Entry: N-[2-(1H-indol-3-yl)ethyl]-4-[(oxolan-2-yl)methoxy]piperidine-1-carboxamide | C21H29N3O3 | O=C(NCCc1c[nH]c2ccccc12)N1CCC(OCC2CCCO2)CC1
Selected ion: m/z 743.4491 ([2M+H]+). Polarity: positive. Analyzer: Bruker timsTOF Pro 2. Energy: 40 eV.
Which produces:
{372.2270, 100.0}; {270.1621, 9.8}; {229.1544, 2.4}; {187.0883, 2.5}; {186.1488, 25.9}
{174.1153, 3.5}; {144.0803, 4.6}; {128.0687, 3.1}; {84.0828, 2.9}
Collision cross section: 274.8
